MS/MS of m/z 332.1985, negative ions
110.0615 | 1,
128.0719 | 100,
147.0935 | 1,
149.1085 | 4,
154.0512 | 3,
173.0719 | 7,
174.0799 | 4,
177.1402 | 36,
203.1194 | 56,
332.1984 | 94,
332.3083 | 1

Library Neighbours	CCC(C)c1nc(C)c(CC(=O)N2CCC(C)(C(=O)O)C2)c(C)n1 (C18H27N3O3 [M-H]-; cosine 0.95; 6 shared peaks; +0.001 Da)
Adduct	[M-H]-
Neutral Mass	333.2052
Formula	C18H27N3O3
Fragments	203.1194 C12H15N2O-; 177.1402 C11H17N2-; 128.0719 C6H10NO2-
Smiles	CCC(C)c1nc(C)c(CC(=O)NC2CCC(C(=O)O)C2)c(C)n1
Instrument	Bruker timsTOF Pro 2
Collision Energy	20/40/60 eV combined
Ccs	190.4
